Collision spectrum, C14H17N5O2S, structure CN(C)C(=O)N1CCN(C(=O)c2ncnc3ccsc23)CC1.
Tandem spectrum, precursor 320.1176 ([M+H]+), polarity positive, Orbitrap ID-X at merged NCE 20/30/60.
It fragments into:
strong (>30%): 72.044 [C3H6NO+] 135.001 [C6H3N2S+] 275.060 [C12H11N4O2S+] 320.117 [C14H18N5O2S+]
medium (5-30%): 117.070 151.032 204.023 [C9H6N3OS+] 247.065 [C11H11N4OS+]
weak (<5%): 70.029 [C3H4NO+] 115.054 137.017 [C6H5N2S+] 163.032
